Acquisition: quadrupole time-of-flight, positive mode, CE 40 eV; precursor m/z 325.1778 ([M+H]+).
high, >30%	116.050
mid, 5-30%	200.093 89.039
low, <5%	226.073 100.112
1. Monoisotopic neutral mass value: 324.1699
2. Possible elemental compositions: C9H22ClFN10 (+1.2 ppm), C19H23F3O (+1.3 ppm), C17H20N6O (+2.0 ppm), C9H21F5N6O (+2.5 ppm), C11H25ClN6O3 (+8.8 ppm); 35 CHNOPSFCl formulas within 10 ppm
3. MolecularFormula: C17H20N6O
4. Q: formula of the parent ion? C17H21N6O+
5. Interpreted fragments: 200.093 C10H10N5+, 116.050 C8H6N+, 89.039 C7H5+
6. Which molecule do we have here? 1-{1-[(4-cyanophenyl)methyl]-1H-1,2,4-triazol-3-yl}-3-(2-cyclobutylethyl)urea
7. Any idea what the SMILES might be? C(=O)(NCCC1CCC1)Nc1ncn(Cc2ccc(C#N)cc2)n1
